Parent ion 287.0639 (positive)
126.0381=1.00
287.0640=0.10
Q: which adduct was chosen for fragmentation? [M+H]+. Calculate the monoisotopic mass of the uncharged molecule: 286.0558. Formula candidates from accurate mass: C18H10N2S (+0.5 ppm), C10H14N4O2S2 (+2.8 ppm), C10H14F3O4P (-5.4 ppm), C9H18O6S2 (+7.5 ppm), C13H16FO2PS (-9.2 ppm); 48 CHNOPSFCl formulas within 10 ppm. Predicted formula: C10H14N4O2S2. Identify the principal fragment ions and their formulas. 126.0381 C6H8NS+. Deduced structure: Cc1nc(CNS(=O)(=O)c2cnn(C)c2)sc1C. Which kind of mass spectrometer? Bruker timsTOF Pro 2. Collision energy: 20 eV. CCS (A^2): 162.9.
